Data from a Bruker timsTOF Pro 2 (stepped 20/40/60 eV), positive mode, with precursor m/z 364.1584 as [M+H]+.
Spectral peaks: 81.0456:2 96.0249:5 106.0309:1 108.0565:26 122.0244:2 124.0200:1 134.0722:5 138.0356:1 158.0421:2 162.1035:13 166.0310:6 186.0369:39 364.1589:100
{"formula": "C17H19F2N5O2", "groups": "amide; aniline nitrogen; pyridine; piperidine", "smiles": "c1(N2CCC(NC(=O)c3cccnc3OCC(F)F)CC2)cccnn1"}
